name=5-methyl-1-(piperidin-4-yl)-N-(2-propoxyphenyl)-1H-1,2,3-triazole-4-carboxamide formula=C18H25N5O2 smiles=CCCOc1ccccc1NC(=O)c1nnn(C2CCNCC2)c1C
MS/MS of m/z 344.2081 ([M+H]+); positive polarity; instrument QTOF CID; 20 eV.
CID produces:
over 30%: m/z 233.1290 84.0816 82.0661 344.2089 127.1235 191.0817
5 to 30%: m/z 288.2076 207.1495
